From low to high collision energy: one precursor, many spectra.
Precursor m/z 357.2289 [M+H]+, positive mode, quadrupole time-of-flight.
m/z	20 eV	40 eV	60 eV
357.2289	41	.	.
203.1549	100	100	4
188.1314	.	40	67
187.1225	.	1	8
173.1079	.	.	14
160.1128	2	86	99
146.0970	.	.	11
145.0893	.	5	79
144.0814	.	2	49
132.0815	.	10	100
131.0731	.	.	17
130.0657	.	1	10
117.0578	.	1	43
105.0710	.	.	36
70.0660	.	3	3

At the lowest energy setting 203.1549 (C13H19N2+) is the base peak; at the highest, 132.0815 (C9H10N+) is.
Major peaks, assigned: 203.1549 C13H19N2+, 188.1314 C12H16N2+, 173.1079 C11H13N2+, 160.1128 C11H14N+, 146.0970 C10H12N+, 145.0893 C10H11N+, 144.0814 C10H10N+, 132.0815 C9H10N+. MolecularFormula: C20H28N4O2. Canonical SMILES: Cc1cccc(C)c1N1CCN(Cc2nnc(C3CCCOC3)o2)CC1.
